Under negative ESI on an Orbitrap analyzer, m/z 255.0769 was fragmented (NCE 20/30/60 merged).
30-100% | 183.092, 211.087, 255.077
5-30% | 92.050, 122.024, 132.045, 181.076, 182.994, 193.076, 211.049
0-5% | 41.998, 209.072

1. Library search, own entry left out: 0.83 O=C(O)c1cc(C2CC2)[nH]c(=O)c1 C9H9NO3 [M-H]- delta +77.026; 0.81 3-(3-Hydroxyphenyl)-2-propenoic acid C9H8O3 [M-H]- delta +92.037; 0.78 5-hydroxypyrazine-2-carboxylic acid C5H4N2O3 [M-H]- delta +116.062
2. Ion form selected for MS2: [M-H]-
3. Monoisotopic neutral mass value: 256.0848
4. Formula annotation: C14H12N2O3
5. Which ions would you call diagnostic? 41.998 = cyanate
6. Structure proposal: Cc1cccc(C(=O)O)c1NC(=O)c1ccncc1
7. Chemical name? 3-methyl-2-(pyridine-4-amido)benzoic acid
